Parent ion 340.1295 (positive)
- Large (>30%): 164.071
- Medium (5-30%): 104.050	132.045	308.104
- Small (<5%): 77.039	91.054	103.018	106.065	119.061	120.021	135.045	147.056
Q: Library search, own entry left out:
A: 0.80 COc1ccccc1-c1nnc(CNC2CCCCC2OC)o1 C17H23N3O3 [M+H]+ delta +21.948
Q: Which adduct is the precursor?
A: [M+H]+
Q: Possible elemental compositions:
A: C18H17N3O4 (+0.9 ppm), C13H20F3N3O2S (-1.8 ppm), C13H23F2N3OS2 (-8.4 ppm), C13H15F2N7O2 (-9.7 ppm); 63 CHNOPSFCl formulas within 10 ppm
Q: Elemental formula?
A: C18H17N3O4
Q: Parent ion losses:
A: CH4O (methanol) to 308.104
Q: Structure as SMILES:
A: COC(=O)c1cccc(NCC(=O)N2CC(=O)Nc3ccccc32)c1
Q: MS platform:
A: Bruker timsTOF Pro 2
Q: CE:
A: stepped 20/40/60 eV
Q: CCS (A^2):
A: 184.0
